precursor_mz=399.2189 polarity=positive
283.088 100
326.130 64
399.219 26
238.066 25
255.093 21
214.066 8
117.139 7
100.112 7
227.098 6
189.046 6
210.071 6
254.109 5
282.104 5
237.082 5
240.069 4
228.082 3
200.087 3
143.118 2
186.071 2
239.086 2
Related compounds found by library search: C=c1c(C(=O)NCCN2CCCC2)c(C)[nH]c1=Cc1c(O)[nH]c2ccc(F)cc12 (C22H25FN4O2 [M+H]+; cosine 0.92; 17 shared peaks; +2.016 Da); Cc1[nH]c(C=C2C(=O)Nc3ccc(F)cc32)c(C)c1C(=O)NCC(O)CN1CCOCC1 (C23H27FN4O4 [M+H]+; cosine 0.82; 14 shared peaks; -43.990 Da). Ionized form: [M+H]+. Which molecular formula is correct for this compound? C22H27FN4O2. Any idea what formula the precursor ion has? C22H28FN4O2+. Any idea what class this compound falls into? Organoheterocyclic compounds > Indoles and derivatives > Indolines. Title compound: Sunitinib. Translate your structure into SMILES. CCN(CC)CCNC(=O)c1c(C)[nH]c(C=C2C(=O)Nc3ccc(F)cc32)c1C. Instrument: Orbitrap ID-X. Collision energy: merged NCE 20/30/60.
